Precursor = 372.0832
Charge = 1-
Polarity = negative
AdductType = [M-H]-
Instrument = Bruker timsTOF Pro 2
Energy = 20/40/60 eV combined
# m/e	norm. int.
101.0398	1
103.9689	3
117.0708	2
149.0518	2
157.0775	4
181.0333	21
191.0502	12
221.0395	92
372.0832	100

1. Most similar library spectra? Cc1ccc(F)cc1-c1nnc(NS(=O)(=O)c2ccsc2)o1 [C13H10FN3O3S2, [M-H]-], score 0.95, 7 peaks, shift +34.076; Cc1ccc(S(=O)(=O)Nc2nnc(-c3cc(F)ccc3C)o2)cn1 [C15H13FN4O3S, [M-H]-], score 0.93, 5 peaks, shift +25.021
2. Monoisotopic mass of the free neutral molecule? 373.0896
3. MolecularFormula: C18H16FN3O3S
4. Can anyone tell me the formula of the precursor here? C18H15FN3O3S-
5. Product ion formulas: 181.0333 C9H9O2S-
6. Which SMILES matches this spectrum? S(=O)(=O)(Nc1nnc(-c2cc(F)ccc2C)o1)c1ccc2c(c1)CCC2
